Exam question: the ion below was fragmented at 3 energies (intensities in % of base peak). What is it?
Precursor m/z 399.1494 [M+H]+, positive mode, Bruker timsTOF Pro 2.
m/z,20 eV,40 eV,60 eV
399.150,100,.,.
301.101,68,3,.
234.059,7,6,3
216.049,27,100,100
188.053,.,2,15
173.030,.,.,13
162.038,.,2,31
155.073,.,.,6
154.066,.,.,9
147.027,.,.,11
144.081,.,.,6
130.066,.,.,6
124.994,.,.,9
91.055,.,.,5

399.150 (C20H23N4O3S+) dominates at low energy and 216.049 (C12H10NOS+) at high energy.
formula	C20H22N4O3S
smiles	CCc1nnc(C2CC(O)CN2C(=O)c2csc(CCc3ccccc3)n2)o1
